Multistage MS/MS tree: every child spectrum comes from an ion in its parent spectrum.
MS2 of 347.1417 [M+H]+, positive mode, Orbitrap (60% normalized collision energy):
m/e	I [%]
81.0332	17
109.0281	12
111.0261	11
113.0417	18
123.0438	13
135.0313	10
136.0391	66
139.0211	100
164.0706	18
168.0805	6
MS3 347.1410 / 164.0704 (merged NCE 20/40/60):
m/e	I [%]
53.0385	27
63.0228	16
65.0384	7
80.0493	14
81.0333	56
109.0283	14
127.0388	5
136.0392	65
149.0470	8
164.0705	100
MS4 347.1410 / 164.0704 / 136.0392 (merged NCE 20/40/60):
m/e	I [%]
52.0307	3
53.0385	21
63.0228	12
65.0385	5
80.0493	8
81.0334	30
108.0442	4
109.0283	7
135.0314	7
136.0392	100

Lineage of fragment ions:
C18H23N2O3S+, minus C9H13NOS gives C9H10NO2+, minus C2H4 gives C7H6NO2+
Q: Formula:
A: C18H22N2O3S
Q: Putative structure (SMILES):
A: CCOc1ccc(C=NNC(=O)c2csc(C)c2C)c(OCC)c1
